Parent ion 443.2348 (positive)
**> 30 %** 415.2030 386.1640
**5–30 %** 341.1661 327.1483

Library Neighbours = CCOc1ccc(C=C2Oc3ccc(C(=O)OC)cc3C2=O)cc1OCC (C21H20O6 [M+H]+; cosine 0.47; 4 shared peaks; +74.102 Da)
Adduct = [M+H]+
Formula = C28H30N2O3
Fragments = 415.2030 C26H27N2O3+, 386.1640 C24H22N2O3+, 341.1661 C23H21N2O+
Name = RHODAMINE 6G
Smiles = CCN=c1cc2oc3cc(NCC)c(C)cc3c(-c3ccccc3C(=O)OCC)c-2cc1C
Instrument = Orbitrap ID-X
Collision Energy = NCE 60%
